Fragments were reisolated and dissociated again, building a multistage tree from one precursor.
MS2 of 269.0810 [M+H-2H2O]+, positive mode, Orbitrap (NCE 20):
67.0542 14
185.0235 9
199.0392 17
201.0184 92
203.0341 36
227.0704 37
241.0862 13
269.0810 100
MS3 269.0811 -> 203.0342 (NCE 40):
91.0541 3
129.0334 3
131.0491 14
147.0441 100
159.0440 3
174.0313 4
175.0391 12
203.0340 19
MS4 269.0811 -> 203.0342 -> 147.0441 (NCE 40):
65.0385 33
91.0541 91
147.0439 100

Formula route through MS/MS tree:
C16H13O4+ -(C5H6)-> C11H7O4+ -(C2O2)-> C9H7O2+
Formula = C16H16O6
Class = Phenylpropanoids and polyketides > Coumarins and derivatives > Furanocoumarins
Smiles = CC(C)(O)C(O)COc1c2occc2cc2ccc(=O)oc12
Name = Heraclenol
Reported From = Skimmia laureola, Rhadinothamnus rudis, Metrodorea flavida and 8 more
